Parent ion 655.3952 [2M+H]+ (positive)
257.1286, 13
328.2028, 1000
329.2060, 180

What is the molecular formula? C19H25N3O2
Fragmentation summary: 328.2028 C19H26N3O2+
Structure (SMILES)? CC(C)c1oc(-c2ccccc2)nc1C(=O)N1CCNC(C)(C)C1
MS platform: Bruker timsTOF Pro 2
CE: 20 eV
Collision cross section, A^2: 273.2
